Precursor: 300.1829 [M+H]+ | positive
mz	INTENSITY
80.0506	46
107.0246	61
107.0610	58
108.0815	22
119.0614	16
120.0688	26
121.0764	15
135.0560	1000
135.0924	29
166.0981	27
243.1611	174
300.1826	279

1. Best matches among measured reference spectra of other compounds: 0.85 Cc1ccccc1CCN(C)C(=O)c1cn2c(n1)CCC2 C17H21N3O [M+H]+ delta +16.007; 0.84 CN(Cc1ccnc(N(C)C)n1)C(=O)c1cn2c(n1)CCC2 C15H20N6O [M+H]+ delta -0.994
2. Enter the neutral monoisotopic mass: 299.1746
3. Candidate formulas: C13H22FN5O2 (-0.4 ppm), C16H21N5O (+3.4 ppm), C12H26FNO6 (+4.0 ppm), C10H23F2N5O3 (-4.3 ppm), C11H27FN3O3P (-6.0 ppm); 15 CHNOPSFCl formulas within 10 ppm
4. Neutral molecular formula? C16H21N5O
5. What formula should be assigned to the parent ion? C16H22N5O+
6. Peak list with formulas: 135.0560 C7H7N2O+, 107.0610 C6H7N2+, 107.0246 C5H3N2O+
7. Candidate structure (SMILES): CC(C)c1ncc(CN(C)C(=O)c2cn3c(n2)CCC3)cn1
8. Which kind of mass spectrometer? Bruker timsTOF Pro 2
9. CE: stepped 20/40/60 eV
10. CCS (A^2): 181.4
